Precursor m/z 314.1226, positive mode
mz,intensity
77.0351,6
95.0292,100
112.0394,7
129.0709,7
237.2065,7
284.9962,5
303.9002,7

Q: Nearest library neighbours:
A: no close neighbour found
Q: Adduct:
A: [M+H]+
Q: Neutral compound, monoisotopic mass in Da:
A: 313.1148
Q: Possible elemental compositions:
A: C15H20FNO3S (+1.7 ppm), C10H15F4N5O2 (-2.8 ppm), C12H22Cl2FN3O (+9.4 ppm); 38 CHNOPSFCl formulas within 10 ppm
Q: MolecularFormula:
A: C15H20FNO3S
Q: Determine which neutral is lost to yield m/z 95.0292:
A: C9H17NO3S
Q: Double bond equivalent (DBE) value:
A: 6
Q: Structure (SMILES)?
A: CN(C(=O)c1cccc(F)c1)C1CCCCC1S(C)(=O)=O
Q: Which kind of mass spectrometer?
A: Bruker timsTOF Pro 2
Q: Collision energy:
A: 40 eV
Q: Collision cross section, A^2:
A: 243.8
